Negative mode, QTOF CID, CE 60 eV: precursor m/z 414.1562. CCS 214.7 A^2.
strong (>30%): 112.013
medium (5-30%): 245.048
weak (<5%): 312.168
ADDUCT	[M-H]-
NEUTRAL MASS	415.1629
CANDIDATE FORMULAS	C20H27F2NO4S (+1.4 ppm), C17H29Cl2F2N3O2 (+7.2 ppm), C16H29F3N3O2PS (-8.5 ppm), C23H23F2NO4 (+9.5 ppm); 125 CHNOPSFCl formulas within 10 ppm
FORMULA	C20H27F2NO4S
FRAGMENTS	112.013 C6H2F2-
SMILES	CC1(C)CC(NC(=O)c2c(F)ccc(S(=O)(=O)C3CCCC3)c2F)C(C)(C)O1
